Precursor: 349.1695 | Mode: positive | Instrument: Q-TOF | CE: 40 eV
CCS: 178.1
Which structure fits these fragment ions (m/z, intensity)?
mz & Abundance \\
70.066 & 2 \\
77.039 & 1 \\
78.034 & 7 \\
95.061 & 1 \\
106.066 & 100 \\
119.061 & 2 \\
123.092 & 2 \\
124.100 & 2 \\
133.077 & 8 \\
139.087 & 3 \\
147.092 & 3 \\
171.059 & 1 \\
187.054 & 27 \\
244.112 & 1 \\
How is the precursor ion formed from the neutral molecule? [M+H]+
Which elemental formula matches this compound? C17H24N4O2S
Suggested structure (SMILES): CCn1nc(C)c(S(=O)(=O)N(C2CC2)C(C)c2ccccn2)c1C
